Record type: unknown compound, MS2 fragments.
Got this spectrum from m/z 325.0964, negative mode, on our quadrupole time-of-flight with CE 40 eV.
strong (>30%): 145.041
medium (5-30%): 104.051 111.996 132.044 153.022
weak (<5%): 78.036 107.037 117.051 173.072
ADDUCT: [M-H]-
FORMULA: C15H19ClN2O4
GROUPS: carboxylic acid, amide, pyridine, aryl chloride
SMILES: CCOC1CC(NC(=O)c2ccncc2Cl)(C(=O)O)C1(C)C
